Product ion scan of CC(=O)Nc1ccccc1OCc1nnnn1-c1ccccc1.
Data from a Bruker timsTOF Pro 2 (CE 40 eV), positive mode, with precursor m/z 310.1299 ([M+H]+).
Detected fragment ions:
[
77.0391 34
80.0501 8
92.0498 23
93.0573 6
94.0656 64
95.0500 11
104.0501 6
108.0452 9
109.0525 50
120.0451 6
122.0604 100
131.0611 30
132.0673 20
159.0668 18
160.0742 10
210.1030 18
]
CCS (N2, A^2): 167.8
